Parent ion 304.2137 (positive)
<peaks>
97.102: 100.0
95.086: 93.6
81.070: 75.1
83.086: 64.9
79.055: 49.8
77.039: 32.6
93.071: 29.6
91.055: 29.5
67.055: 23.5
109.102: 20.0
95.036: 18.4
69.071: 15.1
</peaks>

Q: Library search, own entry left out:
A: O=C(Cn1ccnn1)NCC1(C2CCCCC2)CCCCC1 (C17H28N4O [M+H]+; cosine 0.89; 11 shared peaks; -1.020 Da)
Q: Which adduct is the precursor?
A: [M+H]+
Q: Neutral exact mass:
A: 303.2059
Q: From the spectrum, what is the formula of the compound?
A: C16H25N5O
Q: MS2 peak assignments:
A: 97.102 C7H13+, 95.086 C7H11+, 81.070 C6H9+
Q: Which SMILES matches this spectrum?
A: C(#N)c1ncn(CC(=O)NC2CCC(C(C)(C)CC)CC2)n1
Q: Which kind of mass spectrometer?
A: Bruker timsTOF Pro 2
Q: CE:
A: 60 eV
Q: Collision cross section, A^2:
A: 192.5
